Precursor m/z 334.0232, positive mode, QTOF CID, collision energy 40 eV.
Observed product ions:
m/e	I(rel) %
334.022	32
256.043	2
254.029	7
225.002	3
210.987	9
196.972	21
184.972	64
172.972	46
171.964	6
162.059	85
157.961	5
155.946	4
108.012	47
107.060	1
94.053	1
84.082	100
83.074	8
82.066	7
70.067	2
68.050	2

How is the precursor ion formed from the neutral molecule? [M+H]+
Which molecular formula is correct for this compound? C11H16BrN3O2S
Proposed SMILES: CS(=O)(=O)N1CCCC1CNc1ncccc1Br
Substance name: 3-bromo-N-{[(2R)-1-methanesulfonylpyrrolidin-2-yl]methyl}pyridin-2-amine
